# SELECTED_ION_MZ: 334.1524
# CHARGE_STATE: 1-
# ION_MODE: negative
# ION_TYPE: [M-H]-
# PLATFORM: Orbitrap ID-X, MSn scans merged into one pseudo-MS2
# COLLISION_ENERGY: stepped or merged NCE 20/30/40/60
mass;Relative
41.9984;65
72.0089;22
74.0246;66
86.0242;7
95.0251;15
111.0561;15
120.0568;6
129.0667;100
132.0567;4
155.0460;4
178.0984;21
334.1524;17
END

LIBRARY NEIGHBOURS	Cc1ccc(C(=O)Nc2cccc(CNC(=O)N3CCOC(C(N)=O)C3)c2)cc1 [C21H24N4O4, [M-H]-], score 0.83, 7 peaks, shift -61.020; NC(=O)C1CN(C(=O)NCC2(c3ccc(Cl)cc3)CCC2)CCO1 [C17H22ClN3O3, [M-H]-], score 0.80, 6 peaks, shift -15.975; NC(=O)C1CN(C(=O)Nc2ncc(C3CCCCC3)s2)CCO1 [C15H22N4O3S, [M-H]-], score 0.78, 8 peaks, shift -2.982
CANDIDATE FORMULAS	C15H27ClFN3S (-0.4 ppm), C15H21N5O4 (+1.0 ppm), C10H22ClN9O2 (+3.5 ppm); 17 CHNOPSFCl formulas within 5 ppm
FORMULA	C15H21N5O4
SMILES	NC(=O)C1CN(C(=O)Nc2ccc(N3CCOCC3)nc2)CCO1
